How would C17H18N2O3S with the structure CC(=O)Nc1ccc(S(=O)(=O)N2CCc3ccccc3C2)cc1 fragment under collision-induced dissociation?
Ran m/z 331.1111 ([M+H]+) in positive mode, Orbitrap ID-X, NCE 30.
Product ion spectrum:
m_z 198.0222 I 100 annotation C8H8NO3S+
m_z 132.0808 I 59 annotation C9H10N+
m_z 134.0600 I 57 annotation C8H8NO+
m_z 108.0444 I 24
m_z 134.0964 I 17 annotation C9H12N+
m_z 162.0663 I 16
m_z 150.0550 I 12
